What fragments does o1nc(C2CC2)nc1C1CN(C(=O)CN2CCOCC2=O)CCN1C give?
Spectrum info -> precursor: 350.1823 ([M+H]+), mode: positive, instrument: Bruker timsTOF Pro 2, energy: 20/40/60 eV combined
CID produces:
84.0686 3 C4H8N2+
86.0605 40 C4H8NO+
98.0842 4 C5H10N2+
99.0921 25 C5H11N2+
114.0553 57 C5H8NO2+
142.0501 57 C6H8NO3+
240.1349 100 C11H18N3O3+
